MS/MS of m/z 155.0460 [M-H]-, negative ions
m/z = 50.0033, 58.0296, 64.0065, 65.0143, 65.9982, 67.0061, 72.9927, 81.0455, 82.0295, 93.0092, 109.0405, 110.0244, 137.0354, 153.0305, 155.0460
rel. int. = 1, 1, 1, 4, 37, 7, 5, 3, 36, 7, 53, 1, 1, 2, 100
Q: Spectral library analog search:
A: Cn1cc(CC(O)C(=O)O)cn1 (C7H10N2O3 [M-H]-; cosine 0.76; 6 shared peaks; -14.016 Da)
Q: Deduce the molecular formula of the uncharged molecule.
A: C6H8N2O3
Q: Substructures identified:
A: carboxylic acid; alcohol; pyrazole
Q: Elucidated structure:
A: Cn1cc(C(O)C(=O)O)cn1
Q: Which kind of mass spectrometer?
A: Orbitrap ID-X, MSn scans merged into one pseudo-MS2
Q: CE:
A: NCE 20/30/40/60 merged
